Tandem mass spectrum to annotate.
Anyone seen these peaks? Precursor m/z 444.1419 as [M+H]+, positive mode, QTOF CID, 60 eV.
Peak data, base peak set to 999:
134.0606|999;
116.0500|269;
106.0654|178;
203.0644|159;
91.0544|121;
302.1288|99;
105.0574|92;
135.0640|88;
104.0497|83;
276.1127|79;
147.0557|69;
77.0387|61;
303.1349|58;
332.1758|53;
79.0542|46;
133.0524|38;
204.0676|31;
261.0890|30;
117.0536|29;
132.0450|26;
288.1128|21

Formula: C22H25N3O3S2
Smiles: CCC(C)c1ccc(-c2csc(NC(=O)c3ccccc3N(C)S(C)(=O)=O)n2)cc1
